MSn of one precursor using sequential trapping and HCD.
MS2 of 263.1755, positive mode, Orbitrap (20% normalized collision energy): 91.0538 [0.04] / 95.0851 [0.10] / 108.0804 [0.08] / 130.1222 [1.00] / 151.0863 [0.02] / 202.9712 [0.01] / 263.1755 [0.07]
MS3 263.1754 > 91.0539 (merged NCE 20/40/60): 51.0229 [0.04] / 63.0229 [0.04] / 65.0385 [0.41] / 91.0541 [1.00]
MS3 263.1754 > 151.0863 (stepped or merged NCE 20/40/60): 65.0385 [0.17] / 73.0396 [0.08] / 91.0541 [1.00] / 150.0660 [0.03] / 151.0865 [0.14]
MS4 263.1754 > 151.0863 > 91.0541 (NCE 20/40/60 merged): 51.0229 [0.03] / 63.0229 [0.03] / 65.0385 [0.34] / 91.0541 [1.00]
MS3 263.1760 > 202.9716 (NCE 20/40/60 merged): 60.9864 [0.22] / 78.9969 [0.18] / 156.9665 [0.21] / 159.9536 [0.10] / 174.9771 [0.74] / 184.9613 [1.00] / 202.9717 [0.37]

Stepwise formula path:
C15H23N2O2+ -(C8H16N2O2)-> C7H7+
C15H23N2O2+ -(C7H12O)-> C8H11N2O+ -(CH4N2O)-> C7H7+
ADDUCT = [M+H]+
FORMULA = C15H22N2O2
SMILES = O=C(NCc1ccccc1)NC1CCCCC1CO
